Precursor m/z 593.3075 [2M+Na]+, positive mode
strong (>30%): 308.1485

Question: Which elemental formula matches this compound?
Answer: C15H19N5O
Question: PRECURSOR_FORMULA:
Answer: C30H38N10NaO2+
Question: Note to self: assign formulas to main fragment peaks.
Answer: 308.1485 C15H19N5NaO+
Question: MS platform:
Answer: Bruker timsTOF Pro 2
Question: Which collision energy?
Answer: 60 eV
Question: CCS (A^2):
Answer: 245.9
